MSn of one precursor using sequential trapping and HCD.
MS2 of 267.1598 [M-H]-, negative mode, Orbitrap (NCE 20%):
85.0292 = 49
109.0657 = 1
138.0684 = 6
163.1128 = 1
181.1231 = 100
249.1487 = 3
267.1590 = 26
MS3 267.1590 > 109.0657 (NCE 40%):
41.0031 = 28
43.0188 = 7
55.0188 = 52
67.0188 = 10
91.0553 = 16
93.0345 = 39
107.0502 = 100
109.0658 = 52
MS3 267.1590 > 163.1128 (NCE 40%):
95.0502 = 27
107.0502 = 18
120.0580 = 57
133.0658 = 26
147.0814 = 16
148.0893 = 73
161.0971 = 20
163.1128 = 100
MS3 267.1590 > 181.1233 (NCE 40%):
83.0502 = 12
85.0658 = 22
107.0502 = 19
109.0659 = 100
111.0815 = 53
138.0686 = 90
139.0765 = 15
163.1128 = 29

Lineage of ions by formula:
C15H23O4- -(C8H14O3)-> C7H9O-
C15H23O4- -(C4H8O3)-> C11H15O-
C15H23O4- -(C4H6O2)-> C11H17O2-
FORMULA	C15H24O4
CLASS	Lipids and lipid-like molecules > Prenol lipids > Monoterpenoids
SMILES	CC(C)C(=O)C1(C(C)CC(=O)O)CCC(C)C(=O)C1
NAME	Acoric acid
